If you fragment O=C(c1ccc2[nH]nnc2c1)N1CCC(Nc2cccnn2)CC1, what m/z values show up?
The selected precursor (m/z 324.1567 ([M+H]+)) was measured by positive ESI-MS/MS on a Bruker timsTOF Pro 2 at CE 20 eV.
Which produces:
mz_values <- c(84.082, 96.056, 146.035, 179.130, 229.110, 296.151, 324.157)
intensity_values <- c(8, 11, 17, 48, 12, 25, 100)
ion <- c("C5H10N+", "C4H6N3+", "C7H4N3O+", "C9H15N4+", "C12H13N4O+", NA, "C16H18N7O+")
